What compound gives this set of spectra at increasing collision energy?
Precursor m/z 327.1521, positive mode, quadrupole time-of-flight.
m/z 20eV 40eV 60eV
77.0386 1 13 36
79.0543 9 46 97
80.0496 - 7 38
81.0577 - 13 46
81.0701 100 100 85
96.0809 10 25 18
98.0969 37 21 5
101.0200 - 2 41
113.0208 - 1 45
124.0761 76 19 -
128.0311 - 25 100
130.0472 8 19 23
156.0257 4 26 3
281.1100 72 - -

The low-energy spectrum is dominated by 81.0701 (C6H9+), the high-energy spectrum by 128.0311 (C6H4F2N+).
ADDUCT	[M+H]+
FRAGMENTS	281.1100 C14H15F2N2O2+; 156.0257 C7H4F2NO+; 130.0472 C6H6F2N+; 128.0311 C6H4F2N+; 124.0761 C7H10NO+; 113.0208 C6H3F2+; 98.0969 C6H12N+; 96.0809 C6H10N+
FORMULA	C16H20F2N2O3
SMILES	CCOC1CC(NC(=O)C(=O)Nc2cc(F)cc(F)c2)C1(C)C
